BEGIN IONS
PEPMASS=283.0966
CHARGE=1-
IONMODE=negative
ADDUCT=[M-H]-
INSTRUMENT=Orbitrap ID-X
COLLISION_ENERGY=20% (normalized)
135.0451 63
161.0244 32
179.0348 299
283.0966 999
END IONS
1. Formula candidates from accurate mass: C12H16F4O3 (+1.1 ppm), C12H25ClOS2 (+1.2 ppm), C11H25O2PS2 (+1.8 ppm), C17H16O4 (-3.5 ppm); 18 CHNOPSFCl formulas within 5 ppm
2. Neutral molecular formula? C17H16O4
3. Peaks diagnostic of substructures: 179.0348 = caffeate
4. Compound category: Hydroxycinnamic acids and derivatives
5. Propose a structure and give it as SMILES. O=C(C=Cc1ccc(O)c(O)c1)OCCc1ccccc1
6. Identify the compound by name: Caffeic acid phenethyl ester
7. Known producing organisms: Populus violascens, Populus szechuanica, Populus deltoides
